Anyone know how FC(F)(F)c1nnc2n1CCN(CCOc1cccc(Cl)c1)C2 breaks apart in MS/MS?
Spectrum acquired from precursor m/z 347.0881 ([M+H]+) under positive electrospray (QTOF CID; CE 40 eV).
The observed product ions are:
> 30 %: m/z 91.0549,139.0315 [C8H8Cl+],155.0263 [C8H8ClO+],191.0546 [C6H6F3N4+],192.0656,210.0688 [C11H13ClNO+],219.0860 [C8H10F3N4+]
5–30 %: m/z 82.0662 [C5H8N+],120.0575,151.0357,167.0267 [C9H8ClO+],169.0422 [C9H10ClO+]
